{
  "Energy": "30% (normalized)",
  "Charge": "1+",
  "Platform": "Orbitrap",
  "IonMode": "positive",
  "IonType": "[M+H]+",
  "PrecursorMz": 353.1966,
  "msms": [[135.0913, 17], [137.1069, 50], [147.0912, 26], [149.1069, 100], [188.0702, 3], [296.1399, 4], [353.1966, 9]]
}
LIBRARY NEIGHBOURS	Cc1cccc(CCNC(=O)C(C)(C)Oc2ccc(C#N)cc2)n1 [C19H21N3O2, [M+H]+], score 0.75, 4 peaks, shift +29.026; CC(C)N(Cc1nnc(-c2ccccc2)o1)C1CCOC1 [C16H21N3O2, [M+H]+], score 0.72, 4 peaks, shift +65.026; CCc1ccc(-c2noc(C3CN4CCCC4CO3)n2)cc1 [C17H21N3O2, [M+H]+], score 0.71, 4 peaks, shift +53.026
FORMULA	C20H24N4O2
FRAGMENTS	149.1069 C9H13N2+; 147.0912 C9H11N2+; 137.1069 C8H13N2+
SMILES	Cn1nc2c(c1CNC(=O)c1cccc(C(=O)NC3CC3)c1)CCCC2
